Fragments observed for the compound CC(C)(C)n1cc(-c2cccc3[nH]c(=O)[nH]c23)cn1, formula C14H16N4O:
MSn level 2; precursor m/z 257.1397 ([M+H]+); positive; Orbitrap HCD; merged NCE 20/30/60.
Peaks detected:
57.0698 = 10
119.0601 = 2
131.0602 = 7
132.0680 = 4
146.0711 = 9
147.0551 = 26
156.0555 = 6
173.0822 = 5
174.0662 = 8
184.0506 = 2
201.0771 = 100
257.1396 = 17
